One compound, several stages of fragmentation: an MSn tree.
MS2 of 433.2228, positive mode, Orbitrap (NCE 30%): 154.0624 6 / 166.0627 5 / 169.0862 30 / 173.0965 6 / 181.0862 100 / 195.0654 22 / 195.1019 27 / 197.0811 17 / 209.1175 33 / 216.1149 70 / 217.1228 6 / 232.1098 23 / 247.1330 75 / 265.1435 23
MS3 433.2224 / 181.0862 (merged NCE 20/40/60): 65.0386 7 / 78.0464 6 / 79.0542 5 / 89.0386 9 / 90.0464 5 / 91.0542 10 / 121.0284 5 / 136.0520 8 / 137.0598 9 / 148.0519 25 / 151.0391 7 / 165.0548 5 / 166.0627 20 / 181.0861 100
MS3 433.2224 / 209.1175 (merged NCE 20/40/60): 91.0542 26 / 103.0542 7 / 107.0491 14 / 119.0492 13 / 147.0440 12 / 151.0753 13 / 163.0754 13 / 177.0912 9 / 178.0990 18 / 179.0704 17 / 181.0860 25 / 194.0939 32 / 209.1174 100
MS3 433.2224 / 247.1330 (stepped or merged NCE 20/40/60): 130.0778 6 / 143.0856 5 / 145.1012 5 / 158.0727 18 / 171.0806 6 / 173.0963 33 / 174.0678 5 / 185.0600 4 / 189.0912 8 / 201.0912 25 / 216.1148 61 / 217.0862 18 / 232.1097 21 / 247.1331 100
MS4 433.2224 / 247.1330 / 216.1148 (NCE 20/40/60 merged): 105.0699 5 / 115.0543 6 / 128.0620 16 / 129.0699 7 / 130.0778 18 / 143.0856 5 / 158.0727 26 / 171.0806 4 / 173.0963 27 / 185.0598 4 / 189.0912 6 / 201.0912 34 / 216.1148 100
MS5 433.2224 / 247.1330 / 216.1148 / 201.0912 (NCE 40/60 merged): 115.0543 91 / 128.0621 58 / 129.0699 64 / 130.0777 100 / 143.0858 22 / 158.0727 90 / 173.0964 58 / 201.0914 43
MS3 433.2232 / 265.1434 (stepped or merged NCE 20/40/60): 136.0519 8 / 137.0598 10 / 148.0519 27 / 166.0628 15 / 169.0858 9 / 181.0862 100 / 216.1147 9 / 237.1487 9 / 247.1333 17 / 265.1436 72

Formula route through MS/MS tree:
C24H33O7+, minus C14H20O4 gives C10H13O3+
C24H33O7+, minus C12H16O4 gives C12H17O3+
C24H33O7+, minus C9H14O4 gives C15H19O3+, minus CH3O gives C14H16O2+, minus CH3 gives C13H13O2+
C24H33O7+, minus C9H12O3 gives C15H21O4+
1. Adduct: [M+H]+
2. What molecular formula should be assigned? C24H32O7
3. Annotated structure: COc1cc(C2OC(c3cc(OC)c(OC)c(OC)c3)C(C)C2C)cc(OC)c1OC
4. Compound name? (2R,3R,4R,5R)-3,4-dimethyl-2,5-bis(3,4,5-trimethoxyphenyl)oxolane
